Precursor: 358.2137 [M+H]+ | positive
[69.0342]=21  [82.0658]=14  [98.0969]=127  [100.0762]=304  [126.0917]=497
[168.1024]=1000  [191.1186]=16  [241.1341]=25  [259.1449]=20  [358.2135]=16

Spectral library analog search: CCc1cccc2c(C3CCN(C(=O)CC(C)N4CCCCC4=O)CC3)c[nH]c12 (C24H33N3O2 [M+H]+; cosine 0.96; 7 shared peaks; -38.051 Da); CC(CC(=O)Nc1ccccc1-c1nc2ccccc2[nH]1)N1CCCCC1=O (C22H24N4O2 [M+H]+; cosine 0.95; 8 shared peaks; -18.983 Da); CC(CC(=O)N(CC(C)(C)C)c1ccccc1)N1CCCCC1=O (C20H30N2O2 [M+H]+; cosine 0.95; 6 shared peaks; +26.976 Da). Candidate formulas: C11H32N7O2PS (-3.2 ppm), C20H27N3O3 (+3.3 ppm), C12H32ClN7OS (-3.7 ppm), C15H27F4N3O2 (+7.0 ppm); 40 CHNOPSFCl formulas within 10 ppm. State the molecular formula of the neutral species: C20H27N3O3. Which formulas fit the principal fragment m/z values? 168.1024 C9H14NO2+; 126.0917 C7H12NO+; 100.0762 C5H10NO+; 98.0969 C6H12N+. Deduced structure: CC(CC(=O)Nc1cccc(N2CCCCC2=O)c1)N1CCCCC1=O. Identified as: 3-(2-oxopiperidin-1-yl)-N-[3-(2-oxopiperidin-1-yl)phenyl]butanamide. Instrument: Bruker timsTOF Pro 2. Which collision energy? stepped 20/40/60 eV.
